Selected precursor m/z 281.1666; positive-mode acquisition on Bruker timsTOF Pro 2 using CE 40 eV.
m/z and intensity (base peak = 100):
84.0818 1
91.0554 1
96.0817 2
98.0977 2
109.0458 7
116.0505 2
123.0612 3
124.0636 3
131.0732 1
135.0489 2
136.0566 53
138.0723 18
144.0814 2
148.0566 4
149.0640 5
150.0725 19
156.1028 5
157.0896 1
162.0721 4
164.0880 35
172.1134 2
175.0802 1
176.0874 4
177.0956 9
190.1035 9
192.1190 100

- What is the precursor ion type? [M+H]+
- Give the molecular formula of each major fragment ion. 192.1190 C12H15FN+, 164.0880 C10H11FN+, 136.0566 C8H7FN+
- What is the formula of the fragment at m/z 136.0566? C8H7FN+
- Molecular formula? C15H21FN2O2
- In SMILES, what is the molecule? COCC(=O)NC1CCCN(c2cc(C)ccc2F)C1
